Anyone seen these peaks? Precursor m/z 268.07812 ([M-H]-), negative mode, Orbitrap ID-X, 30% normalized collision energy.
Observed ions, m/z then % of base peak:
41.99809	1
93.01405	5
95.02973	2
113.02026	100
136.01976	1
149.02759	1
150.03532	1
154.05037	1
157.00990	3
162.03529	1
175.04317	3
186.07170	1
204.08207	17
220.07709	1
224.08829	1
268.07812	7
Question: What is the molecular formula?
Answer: C13H13F2NO3
Question: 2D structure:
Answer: c1(F)ccc(F)c(C(=O)NC2(C(=O)O)CCCC2)c1
